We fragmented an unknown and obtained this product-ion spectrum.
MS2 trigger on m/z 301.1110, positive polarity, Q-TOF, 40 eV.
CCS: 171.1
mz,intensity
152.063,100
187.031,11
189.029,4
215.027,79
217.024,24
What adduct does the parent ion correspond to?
[M+H]+
Monoisotopic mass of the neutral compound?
300.1029
Report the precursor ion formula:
C17H18ClN2O+
Fragment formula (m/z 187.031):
C12H8Cl+
Which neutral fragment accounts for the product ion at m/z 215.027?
C4H10N2
Formula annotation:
C17H17ClN2O
Unsaturation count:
10
Substructures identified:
amide, primary amine, benzene ring, pyrrolidine, aryl chloride
Elucidated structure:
NC1CCN(C(=O)c2cc(-c3ccccc3)ccc2Cl)C1
